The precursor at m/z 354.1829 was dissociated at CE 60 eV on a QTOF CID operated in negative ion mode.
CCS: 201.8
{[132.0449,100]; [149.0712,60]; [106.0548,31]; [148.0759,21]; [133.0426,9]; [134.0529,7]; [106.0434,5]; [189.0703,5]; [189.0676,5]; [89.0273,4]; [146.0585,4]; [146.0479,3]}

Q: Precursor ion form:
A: [M-H]-
Q: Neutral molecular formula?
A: C20H25N3O3
Q: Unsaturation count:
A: 10
Q: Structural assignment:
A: COc1ccc(CN(C)CC(=O)Nc2ccc(NC(C)=O)cc2)cc1C
Q: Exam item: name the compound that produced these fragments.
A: N-(4-acetamidophenyl)-2-{[(4-methoxy-3-methylphenyl)methyl](methyl)amino}acetamide
